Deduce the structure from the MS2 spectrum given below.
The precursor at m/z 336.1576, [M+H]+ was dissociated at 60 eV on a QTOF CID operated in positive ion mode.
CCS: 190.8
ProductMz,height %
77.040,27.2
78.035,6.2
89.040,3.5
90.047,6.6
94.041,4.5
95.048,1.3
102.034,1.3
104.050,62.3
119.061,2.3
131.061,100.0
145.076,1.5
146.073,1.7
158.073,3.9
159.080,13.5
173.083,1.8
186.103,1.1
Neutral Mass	335.1495
Fragments	159.080 C11H11O+, 94.041 C4H4N3+, 90.047 C7H6+, 78.035 C5H4N+, 77.040 C6H5+
Diagnostic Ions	77.040 = phenyl
Formula	C17H17N7O
Rdbe	13
Smiles	Nc1nccnc1C(=O)N(Cc1ccc(-n2cncn2)cc1)C1CC1
